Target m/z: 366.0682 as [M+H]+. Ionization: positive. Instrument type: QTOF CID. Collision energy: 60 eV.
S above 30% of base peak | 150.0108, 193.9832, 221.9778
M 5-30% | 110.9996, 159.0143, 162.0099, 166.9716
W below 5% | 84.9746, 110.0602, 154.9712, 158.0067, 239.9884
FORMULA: C16H16ClN3O3S
SMILES: NC(=O)C1(O)CCCN(C(=O)c2csc(-c3cccc(Cl)c3)n2)C1
